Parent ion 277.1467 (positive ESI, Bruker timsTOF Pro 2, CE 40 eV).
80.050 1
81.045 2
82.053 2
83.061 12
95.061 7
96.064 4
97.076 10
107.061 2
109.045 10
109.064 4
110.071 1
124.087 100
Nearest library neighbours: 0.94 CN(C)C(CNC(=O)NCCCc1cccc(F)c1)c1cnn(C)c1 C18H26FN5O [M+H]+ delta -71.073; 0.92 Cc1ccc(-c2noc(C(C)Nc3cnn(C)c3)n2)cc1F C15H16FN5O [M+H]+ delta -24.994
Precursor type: [M+H]+
Molecule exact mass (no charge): 276.1386
What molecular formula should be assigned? C14H17FN4O
Suggested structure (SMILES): CC(Nc1cnn(C)c1)C(=O)NCc1ccccc1F
